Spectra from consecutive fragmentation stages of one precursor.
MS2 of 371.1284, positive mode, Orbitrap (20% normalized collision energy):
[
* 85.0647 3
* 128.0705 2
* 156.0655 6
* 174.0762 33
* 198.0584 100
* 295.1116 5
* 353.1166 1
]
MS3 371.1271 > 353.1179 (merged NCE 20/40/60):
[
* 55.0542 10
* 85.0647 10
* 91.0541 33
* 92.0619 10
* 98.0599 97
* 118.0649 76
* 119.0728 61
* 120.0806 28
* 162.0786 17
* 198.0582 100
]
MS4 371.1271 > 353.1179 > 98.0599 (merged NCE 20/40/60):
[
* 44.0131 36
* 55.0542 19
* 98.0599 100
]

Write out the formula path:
C16H23N2O6S+ -(H2O)-> C16H21N2O5S+ -(C11H13NO4S)-> C5H8NO+
Q: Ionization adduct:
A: [M+H]+
Q: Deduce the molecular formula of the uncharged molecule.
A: C16H22N2O6S
Q: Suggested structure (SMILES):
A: CC(NC(=O)C1(C(=O)O)CCOCC1)c1cccc(NS(C)(=O)=O)c1
